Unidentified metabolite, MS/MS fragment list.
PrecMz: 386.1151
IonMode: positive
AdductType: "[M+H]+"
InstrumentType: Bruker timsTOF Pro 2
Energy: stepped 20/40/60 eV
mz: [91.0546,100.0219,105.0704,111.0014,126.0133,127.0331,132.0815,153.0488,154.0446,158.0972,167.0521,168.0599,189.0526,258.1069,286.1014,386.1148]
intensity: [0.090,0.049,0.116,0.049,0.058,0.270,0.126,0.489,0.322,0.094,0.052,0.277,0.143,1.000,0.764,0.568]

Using [M+H]+, the arithmetic 386.1151 - 1.0073 gives 385.1078 Da for M.
Accurate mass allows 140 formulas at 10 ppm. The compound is C17H18F3N3O2S (+1.7 ppm, 9 rings plus double bonds).
Diagnostic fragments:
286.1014 C15H16N3OS+, loss of C2H3F3O
189.0526 C9H8F3O+, loss of C8H11N3OS
111.0014 C4H3N2S+, loss of C13H16F3NO2
105.0704 C8H9+, loss of C9H10F3N3O2S
91.0546 C7H7+, loss of C10H12F3N3O2S; benzyl/tropylium
This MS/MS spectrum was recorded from c1(C(OCC(F)(F)F)C(=O)N2CCN(c3nccs3)CC2)ccccc1, which has the formula C17H18F3N3O2S.
